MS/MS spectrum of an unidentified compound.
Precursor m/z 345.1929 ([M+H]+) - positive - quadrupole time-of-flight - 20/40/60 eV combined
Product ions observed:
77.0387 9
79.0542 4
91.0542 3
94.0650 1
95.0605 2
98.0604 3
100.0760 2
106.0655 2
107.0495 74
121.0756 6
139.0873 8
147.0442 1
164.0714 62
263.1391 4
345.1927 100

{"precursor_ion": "C18H25N4O3+", "fragments": "263.1391 C14H19N2O3+, 164.0714 C9H10NO2+, 139.0873 C7H11N2O+, 121.0756 C7H9N2+, 107.0495 C7H7O+, 79.0542 C6H7+, 77.0387 C6H5+", "diagnostic_ions": "91.0542 = benzyl/tropylium, 77.0387 = phenyl", "formula": "C18H24N4O3", "name": "2-[3-({2-[(4-methyl-1H-pyrazol-1-yl)methyl]morpholin-4-yl}methyl)phenoxy]acetamide", "smiles": "Cc1cnn(CC2CN(Cc3cccc(OCC(N)=O)c3)CCO2)c1"}
